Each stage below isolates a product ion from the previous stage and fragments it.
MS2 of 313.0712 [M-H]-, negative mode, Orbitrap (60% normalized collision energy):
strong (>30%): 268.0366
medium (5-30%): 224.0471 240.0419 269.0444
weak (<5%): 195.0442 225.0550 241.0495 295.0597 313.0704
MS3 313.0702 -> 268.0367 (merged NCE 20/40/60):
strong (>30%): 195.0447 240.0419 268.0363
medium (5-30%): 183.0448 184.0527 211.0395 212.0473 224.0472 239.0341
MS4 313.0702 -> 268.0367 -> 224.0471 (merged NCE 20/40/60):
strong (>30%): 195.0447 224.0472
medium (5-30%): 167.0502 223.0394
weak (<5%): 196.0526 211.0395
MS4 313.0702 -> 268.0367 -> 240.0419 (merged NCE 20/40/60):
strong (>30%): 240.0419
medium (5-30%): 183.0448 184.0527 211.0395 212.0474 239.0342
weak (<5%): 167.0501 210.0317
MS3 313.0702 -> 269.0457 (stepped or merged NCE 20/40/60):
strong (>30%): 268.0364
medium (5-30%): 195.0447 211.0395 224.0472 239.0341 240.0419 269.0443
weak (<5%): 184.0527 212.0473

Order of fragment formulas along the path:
C17H13O6- -(C2H5O)-> C15H8O5- -(CO2)-> C14H8O3-
C17H13O6- -(C2H5O)-> C15H8O5- -(CO)-> C14H8O4-
C17H13O6- -(C2H4O)-> C15H9O5-
Q: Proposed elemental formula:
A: C17H14O6
Q: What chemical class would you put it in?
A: Anthraquinones
Q: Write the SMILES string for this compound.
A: CC(O)Cc1cc(O)c2c(c1)C(=O)c1cc(O)cc(O)c1C2=O
Q: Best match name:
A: 1,3,8-trihydroxy-6-[(2S)-2-hydroxypropyl]anthracene-9,10-dione
